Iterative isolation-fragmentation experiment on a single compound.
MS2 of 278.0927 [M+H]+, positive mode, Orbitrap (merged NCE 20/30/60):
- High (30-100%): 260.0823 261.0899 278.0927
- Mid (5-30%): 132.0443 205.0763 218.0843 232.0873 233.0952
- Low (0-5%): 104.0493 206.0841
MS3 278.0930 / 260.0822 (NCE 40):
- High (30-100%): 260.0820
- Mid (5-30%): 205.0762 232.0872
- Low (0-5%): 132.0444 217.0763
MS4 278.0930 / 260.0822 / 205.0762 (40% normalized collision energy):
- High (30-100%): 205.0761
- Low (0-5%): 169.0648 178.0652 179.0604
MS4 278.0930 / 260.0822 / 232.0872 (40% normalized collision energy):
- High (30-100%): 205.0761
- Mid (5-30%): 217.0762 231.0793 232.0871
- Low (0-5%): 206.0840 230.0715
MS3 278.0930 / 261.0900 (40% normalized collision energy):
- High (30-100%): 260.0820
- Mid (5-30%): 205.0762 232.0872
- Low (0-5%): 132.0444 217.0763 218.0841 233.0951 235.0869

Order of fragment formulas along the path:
C16H12N3O2+, minus H2O gives C16H10N3O+, minus C2HNO gives C14H9N2+
C16H12N3O2+, minus H2O gives C16H10N3O+, minus CO gives C15H10N3+
C16H12N3O2+, minus HO gives C16H11N3O+
1. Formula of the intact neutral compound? C16H11N3O2
2. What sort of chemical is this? Organoheterocyclic compounds > Indoles and derivatives > Hydroxyindoles
3. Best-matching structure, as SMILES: c1ccc2c(-c3[nH]c4ccccc4c3N=O)c(O)[nH]c2c1
4. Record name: INDIRUBIN-3'-MONOXIME
